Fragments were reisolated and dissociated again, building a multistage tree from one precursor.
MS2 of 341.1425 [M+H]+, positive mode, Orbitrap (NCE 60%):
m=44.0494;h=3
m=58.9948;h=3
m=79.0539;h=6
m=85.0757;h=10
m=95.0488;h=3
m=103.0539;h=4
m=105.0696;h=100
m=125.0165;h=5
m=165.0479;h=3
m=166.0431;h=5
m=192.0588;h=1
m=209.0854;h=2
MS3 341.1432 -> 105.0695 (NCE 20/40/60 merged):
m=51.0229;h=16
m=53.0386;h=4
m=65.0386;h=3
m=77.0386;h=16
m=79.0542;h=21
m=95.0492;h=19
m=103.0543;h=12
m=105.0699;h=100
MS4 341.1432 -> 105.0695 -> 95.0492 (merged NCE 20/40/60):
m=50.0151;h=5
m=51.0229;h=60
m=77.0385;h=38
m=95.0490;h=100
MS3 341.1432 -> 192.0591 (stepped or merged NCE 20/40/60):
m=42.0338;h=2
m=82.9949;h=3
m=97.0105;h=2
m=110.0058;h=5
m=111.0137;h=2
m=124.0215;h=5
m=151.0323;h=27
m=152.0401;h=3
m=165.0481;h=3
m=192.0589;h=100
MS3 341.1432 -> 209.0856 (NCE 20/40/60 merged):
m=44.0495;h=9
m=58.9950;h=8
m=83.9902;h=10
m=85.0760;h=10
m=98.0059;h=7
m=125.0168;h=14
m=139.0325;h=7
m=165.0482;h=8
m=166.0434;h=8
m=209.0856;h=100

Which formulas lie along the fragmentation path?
C18H21N4OS+ -(C10H12N4OS)-> C8H9+
C18H21N4OS+ -(C9H11NO)-> C9H10N3S+
C18H21N4OS+ -(C9H8O)-> C9H13N4S+
Molecular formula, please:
C18H20N4OS
Resolved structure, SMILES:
Cc1ccc(CC(=O)N2CCN(c3snc(C)c3C#N)CC2)cc1
What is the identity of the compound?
3-methyl-5-{4-[2-(4-methylphenyl)acetyl]piperazin-1-yl}-1,2-thiazole-4-carbonitrile
